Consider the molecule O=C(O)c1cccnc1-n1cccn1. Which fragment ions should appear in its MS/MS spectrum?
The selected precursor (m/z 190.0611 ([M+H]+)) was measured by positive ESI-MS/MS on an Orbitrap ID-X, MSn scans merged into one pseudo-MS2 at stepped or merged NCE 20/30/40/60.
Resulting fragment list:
63.0228[79]
64.0181[27]
78.0337[34]
89.0385[79]
90.0338[172]
96.0443[38]
117.0447[185]
135.0552[69]
144.0556[59]
145.0397[65]
172.0505[999]
190.0609[56]
